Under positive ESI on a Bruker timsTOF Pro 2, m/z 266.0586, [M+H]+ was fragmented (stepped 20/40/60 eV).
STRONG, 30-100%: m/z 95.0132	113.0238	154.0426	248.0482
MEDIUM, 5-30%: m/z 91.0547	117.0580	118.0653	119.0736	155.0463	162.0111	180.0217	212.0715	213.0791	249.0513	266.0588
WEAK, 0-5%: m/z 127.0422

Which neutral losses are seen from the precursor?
H2O (water) to 248.0482
Based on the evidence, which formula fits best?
C13H12ClNO3
List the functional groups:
carboxylic acid, amide, benzene ring, aryl chloride
Deduced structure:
O=C(O)C1(C(=O)N2CCc3c(Cl)cccc32)CC1
